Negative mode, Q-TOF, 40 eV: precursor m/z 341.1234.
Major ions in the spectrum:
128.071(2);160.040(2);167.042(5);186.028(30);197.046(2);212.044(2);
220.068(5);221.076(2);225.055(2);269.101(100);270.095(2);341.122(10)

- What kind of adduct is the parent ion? [M-H]-
- Candidate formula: C15H17F3N4O2
- Please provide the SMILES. CCOC(=O)N1CCC(Nc2nc(C(F)(F)F)ccc2C#N)CC1
